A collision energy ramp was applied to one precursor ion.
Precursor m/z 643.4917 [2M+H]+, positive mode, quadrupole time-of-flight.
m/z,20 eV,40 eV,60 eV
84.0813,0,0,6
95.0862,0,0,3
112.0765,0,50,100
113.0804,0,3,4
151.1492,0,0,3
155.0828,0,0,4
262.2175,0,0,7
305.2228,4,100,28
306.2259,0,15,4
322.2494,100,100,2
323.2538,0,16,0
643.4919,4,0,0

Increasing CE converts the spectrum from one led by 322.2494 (C18H32N3O2+) to one led by 112.0765 (C6H10NO+).
FRAGMENTS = 322.2494 C18H32N3O2+; 305.2228 C18H29N2O2+; 112.0765 C6H10NO+
FORMULA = C18H31N3O2
SMILES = NC(=O)N1CCC(C(=O)NC2CCC3(CCCCC3)CC2)CC1
NAME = N4-{spiro[5.5]undecan-3-yl}piperidine-1,4-dicarboxamide
